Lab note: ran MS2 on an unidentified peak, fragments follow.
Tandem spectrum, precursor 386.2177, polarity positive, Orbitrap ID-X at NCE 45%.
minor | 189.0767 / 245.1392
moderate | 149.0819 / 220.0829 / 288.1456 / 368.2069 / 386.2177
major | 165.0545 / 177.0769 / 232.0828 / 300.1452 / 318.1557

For [M+H]+ the neutral molecule weighs 386.2177 - 1.0073 = 385.2104.
27 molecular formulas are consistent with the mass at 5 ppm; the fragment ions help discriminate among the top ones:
C18H29F2N5S -1.9 ppm, 86%
C20H27N5O3 -2.5 ppm, 100%
C12H29ClFN9O2 -3.3 ppm, 89%
The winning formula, C20H27N5O3, shows a -2.5 ppm deviation and RDBE 10.
Annotated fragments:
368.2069 C20H26N5O2+, loss of water (H2O)
318.1557 C15H20N5O3+, loss of C5H8
300.1452 C15H18N5O2+, loss of C5H10O
288.1456 C14H18N5O2+, loss of C6H10O
232.0828 C10H10N5O2+, loss of C10H18O
220.0829 C9H10N5O2+, loss of C11H18O
Everything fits Cc1cn2c3c(=O)n(CC(=O)C(C)(C)C)c(=O)n(C)c3nc2n1C1CCCC1, a C20H27N5O3 molecule.
